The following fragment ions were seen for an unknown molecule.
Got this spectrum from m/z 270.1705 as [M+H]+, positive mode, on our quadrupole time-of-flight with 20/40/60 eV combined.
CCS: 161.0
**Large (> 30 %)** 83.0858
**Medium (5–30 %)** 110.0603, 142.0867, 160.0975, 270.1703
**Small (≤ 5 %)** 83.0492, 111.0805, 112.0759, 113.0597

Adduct [M+H]+ -> M = 270.1705 - 1.0073 = 269.1632 Da
With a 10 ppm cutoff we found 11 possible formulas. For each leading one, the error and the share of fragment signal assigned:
C14H23NO4 +1.9 ppm, 100%
C15H19N5 -3.1 ppm, 73%
C8H24N5O3P +5.7 ppm, 77%
C12H20FN5O -7.3 ppm, 87%
C7H20FN7O3 +7.6 ppm, 77%
Fragment-based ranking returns C14H23NO4; error = +1.9 ppm, RDBE = 4.
Proposed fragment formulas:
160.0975 C7H14NO3+, loss of C7H10O
142.0867 C7H12NO2+, loss of C7H12O2
110.0603 C6H8NO+, loss of C8H16O3
83.0858 C6H11+, loss of C8H13NO4
Likely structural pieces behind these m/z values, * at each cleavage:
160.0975 *N1CCC(COC)(C(=O)O)C1
83.0858 *C1(C)CCCC1
Pretty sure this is COCC1(C(=O)O)CCN(C(=O)C2(C)CCCC2)C1 - formula checks out as C14H23NO4.
